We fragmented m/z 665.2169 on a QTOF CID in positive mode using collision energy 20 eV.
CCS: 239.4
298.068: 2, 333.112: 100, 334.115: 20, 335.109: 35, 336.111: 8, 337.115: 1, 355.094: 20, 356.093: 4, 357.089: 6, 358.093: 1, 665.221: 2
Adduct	[2M+H]+
Formula	C16H17ClN4O2
